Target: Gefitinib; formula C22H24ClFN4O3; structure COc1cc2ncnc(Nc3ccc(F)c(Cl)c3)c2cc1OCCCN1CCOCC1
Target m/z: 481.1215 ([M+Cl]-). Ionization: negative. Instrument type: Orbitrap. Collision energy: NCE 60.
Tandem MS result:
218.036 | 0.025; 274.018 | 0.340 (C13H6ClFN3O-); 288.034 | 0.091 (C14H8ClFN3O-); 289.085 | 0.047
302.013 | 1.000 (C14H6ClFN3O2-); 316.029 | 0.346; 316.071 | 0.040; 317.037 | 0.268
320.024 | 0.022
